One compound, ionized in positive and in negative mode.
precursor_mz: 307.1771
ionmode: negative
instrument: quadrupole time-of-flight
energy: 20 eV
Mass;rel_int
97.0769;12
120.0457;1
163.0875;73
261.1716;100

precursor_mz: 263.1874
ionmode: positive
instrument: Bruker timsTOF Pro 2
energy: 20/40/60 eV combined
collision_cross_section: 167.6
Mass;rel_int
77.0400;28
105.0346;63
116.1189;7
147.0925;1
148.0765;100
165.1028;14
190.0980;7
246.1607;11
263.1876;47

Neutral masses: 262.1789 from 307.1771 as [M+HCOO]-; 262.1801 from 263.1874 as [M+H]+.
1. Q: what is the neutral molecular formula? C14H22N4O
2. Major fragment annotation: from the [M+HCOO]- precursor, 261.1716 C14H21N4O-, 97.0769 C5H9N2-
3. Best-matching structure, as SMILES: CCC(C)NC(N)=NCCNC(=O)c1ccccc1
